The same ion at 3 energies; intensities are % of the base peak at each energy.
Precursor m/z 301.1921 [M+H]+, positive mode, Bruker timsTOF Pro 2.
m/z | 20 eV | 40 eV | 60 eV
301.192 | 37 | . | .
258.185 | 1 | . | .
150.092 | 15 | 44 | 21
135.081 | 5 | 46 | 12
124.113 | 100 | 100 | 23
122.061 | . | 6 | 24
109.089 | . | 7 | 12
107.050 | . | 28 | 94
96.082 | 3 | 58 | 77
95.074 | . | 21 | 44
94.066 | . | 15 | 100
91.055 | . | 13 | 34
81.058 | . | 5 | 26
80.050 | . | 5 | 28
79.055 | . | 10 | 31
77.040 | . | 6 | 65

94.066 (C6H8N+) becomes the base peak at high energy, while 124.113 (C8H14N+) holds that role at low energy.
Question: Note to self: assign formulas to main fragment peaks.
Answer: 150.092 C9H12NO+; 135.081 C9H11O+; 124.113 C8H14N+; 122.061 C7H8NO+; 109.089 C7H11N+; 107.050 C7H7O+; 96.082 C6H10N+; 95.074 C6H9N+
Question: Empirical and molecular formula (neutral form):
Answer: C18H24N2O2
Question: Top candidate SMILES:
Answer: CCOc1cccc(CNC(=O)c2cc(C)n(CC)c2C)c1
